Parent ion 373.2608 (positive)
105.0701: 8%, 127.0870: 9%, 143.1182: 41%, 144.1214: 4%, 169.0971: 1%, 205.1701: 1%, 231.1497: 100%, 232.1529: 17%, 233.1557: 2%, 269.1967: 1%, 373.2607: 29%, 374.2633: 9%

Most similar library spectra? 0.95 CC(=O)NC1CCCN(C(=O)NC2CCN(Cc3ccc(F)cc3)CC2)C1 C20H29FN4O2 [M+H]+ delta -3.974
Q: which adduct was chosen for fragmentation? [M+H]+
Which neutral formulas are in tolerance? C19H37N2O3P (-1.8 ppm), C11H33FN10OS (-2.2 ppm), C21H32N4O2 (+2.7 ppm); 24 CHNOPSFCl formulas within 10 ppm
Which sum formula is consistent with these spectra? C21H32N4O2
Give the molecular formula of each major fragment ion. 231.1497 C14H19N2O+, 143.1182 C7H15N2O+, 127.0870 C6H11N2O+, 105.0701 C8H9+
Neutral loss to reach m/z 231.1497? C7H14N2O
Annotation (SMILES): CNC(=O)C1CCCC1NC(=O)NC1CCN(C(C)c2ccccc2)CC1
Instrument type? Bruker timsTOF Pro 2
Collision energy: 20 eV
CCS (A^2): 195.0
